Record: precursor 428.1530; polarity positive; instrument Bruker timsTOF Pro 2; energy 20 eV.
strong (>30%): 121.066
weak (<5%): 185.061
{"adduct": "[M+H]+", "neutral_mass": "427.1453", "candidate_formulas": "C23H25NO5S (+0.9 ppm), C14H29Cl2F2N3O5 (+1.1 ppm), C17H26N5O4PS (+3.3 ppm), C20H24ClF2N3O3 (-4.0 ppm), C13H30Cl2F2N5O2P (-5.9 ppm); 180 CHNOPSFCl formulas within 10 ppm", "formula": "C23H25NO5S", "fragments": "121.066 C8H9O+", "diagnostic_ions": "121.066 = methoxybenzyl", "smiles": "COc1ccc(CN(C(=O)Cc2coc3ccc(C)cc23)C2CCS(=O)(=O)C2)cc1"}
